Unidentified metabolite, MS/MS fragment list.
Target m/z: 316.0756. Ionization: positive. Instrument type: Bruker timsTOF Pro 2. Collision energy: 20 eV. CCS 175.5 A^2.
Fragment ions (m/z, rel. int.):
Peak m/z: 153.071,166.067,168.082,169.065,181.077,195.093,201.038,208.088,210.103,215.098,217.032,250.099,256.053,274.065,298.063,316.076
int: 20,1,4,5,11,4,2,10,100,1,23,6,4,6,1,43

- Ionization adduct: [M+H]+
- Calculate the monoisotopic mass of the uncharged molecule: 315.0678
- Can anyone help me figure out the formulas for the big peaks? 274.065 C13H12N3O2S+, 256.053 C13H10N3OS+, 217.032 C12H9O2S+, 153.071 C12H9+
- Best-fit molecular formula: C15H13N3O3S
- Can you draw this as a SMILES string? Cc1nc(NS(=O)(=O)c2ccc(-c3ccccc3)cc2)no1
- Name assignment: N-(5-methyl-1,2,4-oxadiazol-3-yl)-[1,1'-biphenyl]-4-sulfonamide
